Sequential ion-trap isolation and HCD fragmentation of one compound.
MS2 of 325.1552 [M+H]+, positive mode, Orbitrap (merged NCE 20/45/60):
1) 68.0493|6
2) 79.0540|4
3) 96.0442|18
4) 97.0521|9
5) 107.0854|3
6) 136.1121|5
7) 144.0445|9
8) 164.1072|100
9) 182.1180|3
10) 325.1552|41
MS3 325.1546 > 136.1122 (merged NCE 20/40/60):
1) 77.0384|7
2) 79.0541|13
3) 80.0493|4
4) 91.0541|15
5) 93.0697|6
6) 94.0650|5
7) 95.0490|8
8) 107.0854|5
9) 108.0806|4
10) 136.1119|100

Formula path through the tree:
C19H21N2O3+ -(C10H7NO3)-> C9H14N+
formula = C19H20N2O3
name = dolasetron
smiles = O=C(OC1CC2CC3CC(C1)N2CC3=O)c1c[nH]c2ccccc12
